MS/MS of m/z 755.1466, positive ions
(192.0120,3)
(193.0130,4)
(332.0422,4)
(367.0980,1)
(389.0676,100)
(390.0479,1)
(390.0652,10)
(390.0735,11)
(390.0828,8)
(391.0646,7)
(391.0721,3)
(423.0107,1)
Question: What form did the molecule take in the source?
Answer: [2M+Na]+
Question: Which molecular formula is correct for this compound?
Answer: C18H14N4O3S
Question: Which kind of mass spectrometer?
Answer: Bruker timsTOF Pro 2
Question: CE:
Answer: 60 eV
Question: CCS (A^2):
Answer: 244.7
